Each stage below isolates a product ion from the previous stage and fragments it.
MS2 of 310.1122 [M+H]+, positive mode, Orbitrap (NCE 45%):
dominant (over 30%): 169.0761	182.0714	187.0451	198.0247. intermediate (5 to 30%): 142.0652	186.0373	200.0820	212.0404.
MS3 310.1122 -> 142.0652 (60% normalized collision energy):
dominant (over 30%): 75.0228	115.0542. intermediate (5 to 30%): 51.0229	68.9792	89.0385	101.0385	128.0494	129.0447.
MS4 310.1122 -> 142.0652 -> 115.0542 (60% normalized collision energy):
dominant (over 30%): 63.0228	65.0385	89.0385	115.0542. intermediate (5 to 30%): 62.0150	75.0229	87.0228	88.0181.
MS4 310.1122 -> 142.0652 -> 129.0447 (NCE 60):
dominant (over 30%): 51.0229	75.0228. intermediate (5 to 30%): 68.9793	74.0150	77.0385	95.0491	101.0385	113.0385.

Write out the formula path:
C16H16N5S+ -(C6H8N4S)-> C10H8N+ -(CHN)-> C9H7+
- What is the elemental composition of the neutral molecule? C16H15N5S
- Please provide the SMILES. c1ccc2c(-c3nn4c(C(C)C)nnc4s3)cc(C)nc2c1
